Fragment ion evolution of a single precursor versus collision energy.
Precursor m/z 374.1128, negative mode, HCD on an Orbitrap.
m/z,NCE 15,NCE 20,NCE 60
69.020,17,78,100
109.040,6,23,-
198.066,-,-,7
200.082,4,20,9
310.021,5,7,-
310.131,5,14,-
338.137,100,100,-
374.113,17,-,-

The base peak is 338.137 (C16H16N7O2-) when the collision energy is low and 69.020 (CHN4-) when it is high.
Q: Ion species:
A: [M+Cl]-
Q: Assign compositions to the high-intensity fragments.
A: 338.137 C16H16N7O2-, 200.082 C11H10N3O-, 109.040 C5H5N2O-, 69.020 CHN4-
Q: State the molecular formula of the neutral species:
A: C16H17N7O2
Q: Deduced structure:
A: Cn1ccnc1C(=O)c1cccc(NC(=O)CCCn2cnnn2)c1
